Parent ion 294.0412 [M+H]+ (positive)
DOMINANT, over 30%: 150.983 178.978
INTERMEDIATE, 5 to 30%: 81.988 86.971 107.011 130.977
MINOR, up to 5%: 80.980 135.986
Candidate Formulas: C9H5ClFN9 (-0.4 ppm), C11H10F3NO3S (+2.0 ppm), C9H7N7O3S (+2.8 ppm), C11H7F4NO4 (+9.6 ppm); 54 CHNOPSFCl formulas within 10 ppm
Formula: C11H10F3NO3S
Fragments: 178.978 C6H2F3OS+; 150.983 C5H2F3S+; 81.988 C4H2S+
Smiles: O=C(NCC1(C(=O)O)CC1)c1cscc1C(F)(F)F
Name: 1-({[4-(trifluoromethyl)thiophen-3-yl]formamido}methyl)cyclopropane-1-carboxylic acid
Instrument: Bruker timsTOF Pro 2
Collision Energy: 60 eV
Ccs: 153.7
